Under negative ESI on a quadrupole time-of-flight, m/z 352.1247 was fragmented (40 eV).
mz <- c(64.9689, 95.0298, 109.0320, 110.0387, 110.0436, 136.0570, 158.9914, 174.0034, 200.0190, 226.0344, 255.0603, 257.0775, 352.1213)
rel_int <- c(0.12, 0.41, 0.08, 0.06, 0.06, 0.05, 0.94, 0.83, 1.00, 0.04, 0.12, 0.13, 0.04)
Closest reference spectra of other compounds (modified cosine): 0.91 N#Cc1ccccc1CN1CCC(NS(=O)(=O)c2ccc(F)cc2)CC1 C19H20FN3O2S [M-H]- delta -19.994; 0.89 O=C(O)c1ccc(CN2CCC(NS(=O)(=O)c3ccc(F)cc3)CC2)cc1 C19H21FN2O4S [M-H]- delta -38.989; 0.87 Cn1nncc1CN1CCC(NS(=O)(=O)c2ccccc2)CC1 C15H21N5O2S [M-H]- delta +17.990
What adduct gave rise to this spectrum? [M-H]-
Give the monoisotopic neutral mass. 353.1322
Suggest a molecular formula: C15H20FN5O2S
What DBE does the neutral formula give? 8
Identify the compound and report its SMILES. C1CN(Cc2cn(C)nn2)CCC1NS(=O)(=O)c1ccc(F)cc1
State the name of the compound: 4-fluoro-N-{1-[(1-methyl-1H-1,2,3-triazol-4-yl)methyl]piperidin-4-yl}benzene-1-sulfonamide
